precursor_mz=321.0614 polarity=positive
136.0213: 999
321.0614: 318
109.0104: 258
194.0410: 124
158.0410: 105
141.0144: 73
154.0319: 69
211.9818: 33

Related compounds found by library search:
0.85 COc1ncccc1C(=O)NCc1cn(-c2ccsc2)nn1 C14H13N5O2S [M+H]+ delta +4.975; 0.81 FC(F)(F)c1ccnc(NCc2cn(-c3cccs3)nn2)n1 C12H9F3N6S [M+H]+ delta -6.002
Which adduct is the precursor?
[M+H]+
Molecular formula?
C14H10F2N4OS
Annotated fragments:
158.0410 C7H6F2NO+, 141.0144 C7H3F2O+
Structure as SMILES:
O=C(NCc1cn(-c2ccsc2)nn1)c1c(F)cccc1F
MS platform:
Orbitrap ID-X
Collision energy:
NCE 20
